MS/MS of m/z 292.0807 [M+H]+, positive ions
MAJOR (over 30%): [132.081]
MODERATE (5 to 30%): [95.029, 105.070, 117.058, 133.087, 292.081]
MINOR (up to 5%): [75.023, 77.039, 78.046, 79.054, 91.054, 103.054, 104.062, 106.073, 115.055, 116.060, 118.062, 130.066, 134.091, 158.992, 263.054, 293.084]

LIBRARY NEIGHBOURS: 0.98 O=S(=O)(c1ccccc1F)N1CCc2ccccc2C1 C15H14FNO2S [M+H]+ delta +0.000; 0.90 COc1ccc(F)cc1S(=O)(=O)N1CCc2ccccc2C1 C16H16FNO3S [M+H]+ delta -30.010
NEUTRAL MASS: 291.0729
FORMULA: C15H14FNO2S
FRAGMENTS: 117.058 C8H7N+, 105.070 C8H9+, 95.029 C6H4F+
SMILES: O=S(=O)(c1cccc(F)c1)N1CCc2ccccc2C1
INSTRUMENT: Bruker timsTOF Pro 2
COLLISION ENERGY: 20/40/60 eV combined
CCS: 159.1
